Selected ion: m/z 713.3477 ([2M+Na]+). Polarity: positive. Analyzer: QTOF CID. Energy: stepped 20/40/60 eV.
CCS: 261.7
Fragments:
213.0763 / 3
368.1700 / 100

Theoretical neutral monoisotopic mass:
345.1801
Empirical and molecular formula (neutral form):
C17H23N5O3
Ion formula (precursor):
C34H46N10NaO6+
